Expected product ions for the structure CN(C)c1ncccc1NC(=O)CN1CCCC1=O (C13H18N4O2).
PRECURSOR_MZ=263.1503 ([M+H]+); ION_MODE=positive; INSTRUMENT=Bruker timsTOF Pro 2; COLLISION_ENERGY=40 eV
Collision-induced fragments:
mz_values = [70.0653,84.0815,98.0605,123.0801,134.0728,138.1030,160.0865]
intensity_values = [11,6,100,3,2,8,3]
ion = ["C4H8N+","C5H10N+","C5H8NO+","","C7H8N3+","C7H12N3+","C9H10N3+"]
CCS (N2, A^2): 156.4
